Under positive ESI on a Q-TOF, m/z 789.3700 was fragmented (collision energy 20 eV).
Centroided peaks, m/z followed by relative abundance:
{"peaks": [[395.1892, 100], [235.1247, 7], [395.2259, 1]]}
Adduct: [2M+H]+
Neutral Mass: 394.1805
Formula: C22H23FN4O2
